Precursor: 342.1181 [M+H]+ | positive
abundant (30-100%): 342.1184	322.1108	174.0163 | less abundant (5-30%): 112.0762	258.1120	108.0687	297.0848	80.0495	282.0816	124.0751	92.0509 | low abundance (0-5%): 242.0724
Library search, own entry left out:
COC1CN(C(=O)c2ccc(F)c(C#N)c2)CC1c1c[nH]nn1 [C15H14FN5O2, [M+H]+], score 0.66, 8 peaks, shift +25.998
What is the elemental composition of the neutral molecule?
C14H14F3N5O2
Which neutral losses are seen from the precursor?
FH (hydrogen fluoride) to 322.1108
Top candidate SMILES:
COC1CN(C(=O)c2ccncc2C(F)(F)F)CC1c1c[nH]nn1
MS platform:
Bruker timsTOF Pro 2
Which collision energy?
20 eV
CCS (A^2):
170.2
